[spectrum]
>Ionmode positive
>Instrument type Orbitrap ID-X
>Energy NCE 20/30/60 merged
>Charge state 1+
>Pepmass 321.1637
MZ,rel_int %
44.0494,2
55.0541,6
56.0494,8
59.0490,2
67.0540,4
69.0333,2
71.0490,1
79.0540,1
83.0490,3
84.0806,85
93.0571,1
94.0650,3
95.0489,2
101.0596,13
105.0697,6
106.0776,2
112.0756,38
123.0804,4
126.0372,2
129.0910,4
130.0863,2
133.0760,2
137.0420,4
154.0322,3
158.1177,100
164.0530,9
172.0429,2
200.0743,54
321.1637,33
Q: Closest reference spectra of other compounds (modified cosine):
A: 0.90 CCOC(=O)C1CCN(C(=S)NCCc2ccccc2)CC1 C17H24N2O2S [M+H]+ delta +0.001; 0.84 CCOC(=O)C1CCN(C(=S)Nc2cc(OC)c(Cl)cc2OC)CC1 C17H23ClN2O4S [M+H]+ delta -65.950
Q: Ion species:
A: [M+H]+
Q: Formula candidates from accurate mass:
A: C17H21F5 (+0.3 ppm), C14H25FN2O3S (-1.8 ppm), C17H24N2O2S (+1.8 ppm), C16H29ClO2S (-3.9 ppm); 16 CHNOPSFCl formulas within 5 ppm
Q: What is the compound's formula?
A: C17H24N2O2S
Q: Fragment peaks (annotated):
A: 200.0743 C9H14NO2S+, 164.0530 C9H10NS+, 158.1177 C8H16NO2+, 112.0756 C6H10NO+, 101.0596 C5H9O2+, 84.0806 C5H10N+, 56.0494 C3H6N+, 55.0541 C4H7+
Q: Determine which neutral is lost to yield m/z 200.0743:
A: C8H11N
Q: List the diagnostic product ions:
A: 84.0806 = tetrahydropyridinium (piperidine type)
Q: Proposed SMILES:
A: CCOC(=O)C1CCCN(C(=S)Nc2cc(C)cc(C)c2)C1
